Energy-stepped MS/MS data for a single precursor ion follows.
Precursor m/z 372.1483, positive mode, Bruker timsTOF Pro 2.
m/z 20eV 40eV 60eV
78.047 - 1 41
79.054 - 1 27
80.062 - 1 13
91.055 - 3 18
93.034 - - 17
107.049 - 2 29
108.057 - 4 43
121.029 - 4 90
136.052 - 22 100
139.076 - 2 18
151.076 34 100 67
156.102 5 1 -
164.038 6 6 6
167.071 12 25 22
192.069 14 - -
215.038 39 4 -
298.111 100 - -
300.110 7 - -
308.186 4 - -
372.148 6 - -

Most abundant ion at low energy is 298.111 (C14H20NO4S+); at high energy it is 136.052 (C8H8O2+).
1. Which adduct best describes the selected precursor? [M+H]+
2. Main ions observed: 298.111 C14H20NO4S+; 215.038 C9H11O4S+; 192.069 C7H14NO3S+; 151.076 C9H11O2+; 139.076 C8H11O2+; 136.052 C8H8O2+; 121.029 C7H5O2+; 108.057 C7H8O+
3. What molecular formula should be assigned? C17H25NO6S
4. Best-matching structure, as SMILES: CCOC(=O)C1CCCCN1S(=O)(=O)c1cc(OC)c(OC)cc1C
